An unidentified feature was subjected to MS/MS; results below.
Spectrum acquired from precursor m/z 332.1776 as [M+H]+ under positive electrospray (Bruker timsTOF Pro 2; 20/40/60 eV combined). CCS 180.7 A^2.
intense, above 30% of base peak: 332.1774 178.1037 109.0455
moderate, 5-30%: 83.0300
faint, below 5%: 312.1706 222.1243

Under [M+H]+, neutral M equals 332.1776 - 1.0073 = 331.1703 Da.
formula_candidates=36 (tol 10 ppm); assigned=C18H22FN3O2; error=+2.2 ppm; rdbe=9
MS2 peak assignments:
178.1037 C11H13FN+, loss of C7H10N2O2
109.0455 C7H6F+, loss of C11H17N3O2; fluorobenzyl
Hit: N-[(3-ethyl-1,2-oxazol-5-yl)methyl]-1-[(4-fluorophenyl)methyl]pyrrolidine-2-carboxamide, C18H22FN3O2, CCc1cc(CNC(=O)C2CCCN2Cc2ccc(F)cc2)on1
